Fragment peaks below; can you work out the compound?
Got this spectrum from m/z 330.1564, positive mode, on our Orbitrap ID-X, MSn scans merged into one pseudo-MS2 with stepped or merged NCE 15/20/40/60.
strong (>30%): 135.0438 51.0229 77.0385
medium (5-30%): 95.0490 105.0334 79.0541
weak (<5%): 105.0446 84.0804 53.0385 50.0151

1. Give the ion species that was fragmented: [M+H]+
2. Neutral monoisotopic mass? 329.1488
3. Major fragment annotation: 135.0438 C8H7O2+, 77.0385 C6H5+, 51.0229 C4H3+
4. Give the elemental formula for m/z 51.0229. C4H3+
5. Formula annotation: C16H19N5O3
6. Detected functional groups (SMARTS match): urea, benzene ring, piperidine
7. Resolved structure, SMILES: O=C(NCc1ccc2c(c1)OCO2)N1CCC(n2nccn2)CC1
